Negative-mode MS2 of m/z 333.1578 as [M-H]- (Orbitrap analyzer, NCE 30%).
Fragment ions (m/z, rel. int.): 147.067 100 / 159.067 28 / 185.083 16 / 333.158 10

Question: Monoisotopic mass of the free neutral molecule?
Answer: 334.1654
Question: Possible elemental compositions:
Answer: C9H19F5N8 (-0.6 ppm), C17H18N8 (-1.1 ppm), C19H21F3N2 (-1.8 ppm), C14H27FN4S2 (-3.1 ppm); 16 CHNOPSFCl formulas within 5 ppm
Question: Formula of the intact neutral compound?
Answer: C17H18N8
Question: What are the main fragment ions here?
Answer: 185.083 C10H9N4-; 159.067 C8H7N4-; 147.067 C7H7N4-
Question: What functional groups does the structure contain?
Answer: piperazine, pyrazole, pyrimidine
Question: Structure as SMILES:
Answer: Cc1cc(N2CCN(c3ncnc4cc[nH]c34)CC2)n2nccc2n1
